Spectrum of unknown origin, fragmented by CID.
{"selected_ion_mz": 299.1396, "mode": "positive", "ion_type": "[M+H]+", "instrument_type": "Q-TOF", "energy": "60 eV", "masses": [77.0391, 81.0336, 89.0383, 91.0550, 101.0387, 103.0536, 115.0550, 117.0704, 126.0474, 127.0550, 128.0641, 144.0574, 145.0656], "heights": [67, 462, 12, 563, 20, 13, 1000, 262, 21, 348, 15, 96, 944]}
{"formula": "C17H18N2O3", "smiles": "Cc1c(CNC(=O)N(C)Cc2ccco2)oc2ccccc12"}
